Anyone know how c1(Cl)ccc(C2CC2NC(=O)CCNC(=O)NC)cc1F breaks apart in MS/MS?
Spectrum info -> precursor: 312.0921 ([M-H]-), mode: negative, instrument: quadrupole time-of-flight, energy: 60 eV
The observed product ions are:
mz 170.0605 intens 6
mz 167.0048 intens 3
mz 155.0359 intens 7
mz 148.0560 intens 10
mz 128.9980 intens 15
mz 128.9910 intens 100
mz 128.0507 intens 74
mz 127.0533 intens 4
mz 108.9852 intens 74
mz 78.0342 intens 5
